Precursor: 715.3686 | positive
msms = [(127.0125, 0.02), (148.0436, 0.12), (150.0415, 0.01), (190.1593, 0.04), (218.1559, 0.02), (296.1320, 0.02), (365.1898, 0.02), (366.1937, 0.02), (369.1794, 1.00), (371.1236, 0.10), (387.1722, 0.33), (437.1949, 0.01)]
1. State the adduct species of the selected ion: [2M+Na]+
2. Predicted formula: C19H26N2O4
3. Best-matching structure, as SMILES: Cn1c(COC(=O)CC23CC4CC(CC(C4)C2)C3)cc(=O)n(C)c1=O
4. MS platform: Bruker timsTOF Pro 2
5. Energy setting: 60 eV
6. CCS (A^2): 265.3
